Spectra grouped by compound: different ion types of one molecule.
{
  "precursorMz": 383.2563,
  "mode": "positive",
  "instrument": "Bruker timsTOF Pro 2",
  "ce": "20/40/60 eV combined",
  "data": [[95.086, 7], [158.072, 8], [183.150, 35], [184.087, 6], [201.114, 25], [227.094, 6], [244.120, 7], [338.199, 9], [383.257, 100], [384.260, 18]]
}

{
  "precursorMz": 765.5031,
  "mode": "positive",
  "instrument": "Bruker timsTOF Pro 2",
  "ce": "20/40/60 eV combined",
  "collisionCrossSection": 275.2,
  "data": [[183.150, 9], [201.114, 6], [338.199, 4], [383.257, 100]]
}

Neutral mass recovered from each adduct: 382.2490 from 383.2563 as [M+H]+; 382.2479 from 765.5031 as [2M+H]+.
formula: C21H30N6O
fragments: from the [M+H]+ precursor, 338.199 C19H24N5O+; 244.120 C12H14N5O+; 201.114 C11H13N4+; 183.150 C10H19N2O+; 158.072 C9H8N3+
smiles: CN(C)CC1(CNC(=O)N2CCn3c(nnc3-c3ccccc3)C2)CCCC1
